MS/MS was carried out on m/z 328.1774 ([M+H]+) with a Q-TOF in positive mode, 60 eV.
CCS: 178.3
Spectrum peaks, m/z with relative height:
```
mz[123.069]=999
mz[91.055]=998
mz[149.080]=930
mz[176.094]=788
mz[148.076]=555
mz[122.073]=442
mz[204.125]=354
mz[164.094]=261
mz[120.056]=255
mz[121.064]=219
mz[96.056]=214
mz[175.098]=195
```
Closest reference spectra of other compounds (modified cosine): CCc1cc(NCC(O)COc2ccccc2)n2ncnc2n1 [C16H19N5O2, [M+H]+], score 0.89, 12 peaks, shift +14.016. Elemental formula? C17H21N5O2. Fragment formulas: 204.125 C10H14N5+, 176.094 C8H10N5+, 175.098 C9H11N4+, 164.094 C7H10N5+, 148.076 C9H10NO+, 121.064 C8H9O+, 91.055 C7H7+. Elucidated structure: CCc1cc(NCC(O)COc2cccc(C)c2)n2ncnc2n1. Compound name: 1-({5-ethyl-[1,2,4]triazolo[1,5-a]pyrimidin-7-yl}amino)-3-(3-methylphenoxy)propan-2-ol.
